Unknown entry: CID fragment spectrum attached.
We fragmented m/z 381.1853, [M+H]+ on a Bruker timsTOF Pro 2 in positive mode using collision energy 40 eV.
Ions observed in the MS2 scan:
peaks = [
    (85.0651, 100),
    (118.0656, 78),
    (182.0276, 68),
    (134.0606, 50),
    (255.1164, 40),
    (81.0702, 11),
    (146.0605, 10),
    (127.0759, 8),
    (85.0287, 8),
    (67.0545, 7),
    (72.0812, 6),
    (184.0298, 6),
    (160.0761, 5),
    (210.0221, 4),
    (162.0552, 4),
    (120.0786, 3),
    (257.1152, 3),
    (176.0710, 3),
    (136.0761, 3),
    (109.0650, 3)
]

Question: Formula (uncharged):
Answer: C19H28N2O4S
Question: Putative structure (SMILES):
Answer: CCN(CC)S(=O)(=O)c1ccc2c(c1)CCN2C(=O)CC1CCCCO1
